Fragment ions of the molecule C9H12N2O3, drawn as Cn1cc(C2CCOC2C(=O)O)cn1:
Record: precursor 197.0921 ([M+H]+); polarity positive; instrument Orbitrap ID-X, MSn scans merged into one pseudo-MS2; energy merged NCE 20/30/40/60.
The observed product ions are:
Ion m/z: 86.003 95.060 121.076 123.055 123.092 151.086 197.092
RelativeIntensity: 8 66 20 28 16 65 100
ann: - [C5H7N2+] [C7H9N2+] [C6H7N2O+] [C7H11N2+] [C8H11N2O+] [C9H13N2O3+]
